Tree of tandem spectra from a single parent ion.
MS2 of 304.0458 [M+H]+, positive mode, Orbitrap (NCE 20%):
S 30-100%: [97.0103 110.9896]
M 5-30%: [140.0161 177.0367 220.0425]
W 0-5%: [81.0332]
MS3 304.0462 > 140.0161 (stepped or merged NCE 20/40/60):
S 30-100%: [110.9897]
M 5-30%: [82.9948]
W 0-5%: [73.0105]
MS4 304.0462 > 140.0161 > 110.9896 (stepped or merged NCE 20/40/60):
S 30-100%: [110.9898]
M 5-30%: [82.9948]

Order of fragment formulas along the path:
C15H14NO2S2+ -(C9H8OS)-> C6H6NOS+ -(CH3N)-> C5H3OS+
- Which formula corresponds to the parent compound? C15H13NO2S2
- Structure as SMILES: O=C(c1ccsc1)N(Cc1ccoc1)Cc1cccs1
